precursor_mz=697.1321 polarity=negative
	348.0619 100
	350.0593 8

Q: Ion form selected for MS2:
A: [2M-H]-
Q: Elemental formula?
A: C15H15ClF3NO3
Q: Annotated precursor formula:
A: C30H29Cl2F6N2O6-
Q: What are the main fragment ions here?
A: 348.0619 C15H14ClF3NO3-
Q: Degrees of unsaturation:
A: 7
Q: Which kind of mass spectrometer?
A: Bruker timsTOF Pro 2
Q: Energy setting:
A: 20 eV
Q: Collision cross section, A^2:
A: 249.4
